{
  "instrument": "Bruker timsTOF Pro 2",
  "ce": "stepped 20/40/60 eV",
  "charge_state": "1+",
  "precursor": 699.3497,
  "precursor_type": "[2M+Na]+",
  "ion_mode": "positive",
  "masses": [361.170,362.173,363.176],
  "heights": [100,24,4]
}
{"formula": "C18H24F2N2O2"}
